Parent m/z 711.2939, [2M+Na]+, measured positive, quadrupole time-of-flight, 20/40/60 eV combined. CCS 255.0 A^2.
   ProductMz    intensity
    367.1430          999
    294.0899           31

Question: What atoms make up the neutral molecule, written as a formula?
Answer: C19H21FN2O3
Question: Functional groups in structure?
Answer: amide, alcohol, benzene ring, piperidine, aryl fluoride
Question: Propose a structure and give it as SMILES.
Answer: C1CN(C(=O)c2ccc(F)c3ccccc23)CC(O)(CC(=O)NC)C1
